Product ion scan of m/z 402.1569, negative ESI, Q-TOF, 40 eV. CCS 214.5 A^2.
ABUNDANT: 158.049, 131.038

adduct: [M-H]-
neutral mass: 403.1644
candidate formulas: C13H31FN5O2PS2 (+0.2 ppm), C22H21N5O3 (-0.7 ppm), C20H26N3O4P (-4.8 ppm), C10H27FN9O3PS (-9.3 ppm), C9H22F5N7O5 (+9.7 ppm); 113 CHNOPSFCl formulas within 10 ppm
formula: C22H21N5O3
smiles: COc1cn(-c2ccccc2)nc1C(=O)Nc1cccc(OCCn2ccnc2)c1
